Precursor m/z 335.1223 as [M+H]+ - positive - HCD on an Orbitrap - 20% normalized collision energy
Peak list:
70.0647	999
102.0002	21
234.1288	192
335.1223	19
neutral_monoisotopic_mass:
334.1151
Candidate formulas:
C17H19FN2O2S (-0.3 ppm), C10H19N6O5P (-1.3 ppm), C17H16F6 (-1.8 ppm); 35 CHNOPSFCl formulas within 5 ppm
Which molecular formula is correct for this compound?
C17H19FN2O2S
Which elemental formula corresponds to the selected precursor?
C17H20FN2O2S+
Annotate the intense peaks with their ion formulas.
234.1288 C14H17FNO+; 70.0647 C4H8N+
Write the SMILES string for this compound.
Cc1ccc(CCC(=O)N2CCC(Oc3nccs3)C2)cc1F
